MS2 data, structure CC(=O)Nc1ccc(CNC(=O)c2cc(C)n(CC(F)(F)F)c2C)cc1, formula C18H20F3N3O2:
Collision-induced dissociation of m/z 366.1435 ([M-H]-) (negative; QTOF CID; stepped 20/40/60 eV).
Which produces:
Faint (<5%): 219.073,366.146 [C18H19F3N3O2-] | Moderate (5-30%): 116.051 [C8H6N-],161.053,199.076,326.130 [C18H17FN3O2-] | Intense (>30%): 136.057 [C8H7FN-],179.063,199.068,346.138 [C18H18F2N3O2-]
